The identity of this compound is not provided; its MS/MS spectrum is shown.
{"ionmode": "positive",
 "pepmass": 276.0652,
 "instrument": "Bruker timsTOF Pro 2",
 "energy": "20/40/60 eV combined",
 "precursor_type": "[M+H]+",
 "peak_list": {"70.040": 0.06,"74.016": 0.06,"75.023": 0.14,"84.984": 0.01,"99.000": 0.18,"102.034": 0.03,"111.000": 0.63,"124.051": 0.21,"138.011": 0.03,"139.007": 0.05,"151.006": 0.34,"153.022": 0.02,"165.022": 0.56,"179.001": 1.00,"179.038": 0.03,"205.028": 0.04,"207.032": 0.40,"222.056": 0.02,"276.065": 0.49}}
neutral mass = 275.0574
precursor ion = C12H11ClN5O+
fragments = 207.032 C10H8ClN2O+, 179.001 C8H4ClN2O+, 165.022 C8H6ClN2+, 151.006 C7H4ClN2+, 111.000 C6H4Cl+
formula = C12H10ClN5O
rdbe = 10
groups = benzene ring; aryl chloride
smiles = c1ncnn1CCc1nc(-c2ccccc2Cl)no1
